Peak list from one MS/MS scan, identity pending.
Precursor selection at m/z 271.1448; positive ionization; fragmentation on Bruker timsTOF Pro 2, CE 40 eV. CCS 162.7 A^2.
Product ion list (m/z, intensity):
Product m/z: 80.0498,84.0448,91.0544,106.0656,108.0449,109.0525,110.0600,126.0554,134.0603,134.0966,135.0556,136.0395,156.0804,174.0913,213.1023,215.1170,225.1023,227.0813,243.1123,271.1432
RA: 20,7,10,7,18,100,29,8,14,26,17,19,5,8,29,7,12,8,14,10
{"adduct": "[M+H]+", "formula": "C16H18N2O2", "smiles": "CCN(C(=O)c1ccn(C)c(=O)c1)c1ccccc1C", "name": "N-ethyl-1-methyl-N-(2-methylphenyl)-2-oxo-1,2-dihydropyridine-4-carboxamide"}
